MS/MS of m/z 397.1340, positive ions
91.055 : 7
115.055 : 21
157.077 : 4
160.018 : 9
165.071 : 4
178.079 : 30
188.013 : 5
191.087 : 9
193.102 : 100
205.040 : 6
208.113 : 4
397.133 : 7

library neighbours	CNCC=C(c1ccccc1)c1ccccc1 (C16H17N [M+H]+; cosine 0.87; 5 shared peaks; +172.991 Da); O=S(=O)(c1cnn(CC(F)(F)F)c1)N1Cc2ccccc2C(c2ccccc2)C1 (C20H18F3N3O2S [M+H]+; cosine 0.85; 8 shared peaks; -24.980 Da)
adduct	[M+H]+
formula	C20H20N4O3S
diagnostic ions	91.055 = benzyl/tropylium
groups	amide, sulfonamide, benzene ring, pyrazole
name	1-{2-oxo-2-[(1R)-1-phenyl-1,2,3,4-tetrahydroisoquinolin-2-yl]ethyl}-1H-pyrazole-4-sulfonamide
smiles	S(N)(=O)(=O)c1cnn(CC(=O)N2CCc3ccccc3C2c2ccccc2)c1
instrument	Bruker timsTOF Pro 2
collision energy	stepped 20/40/60 eV
ccs	198.5
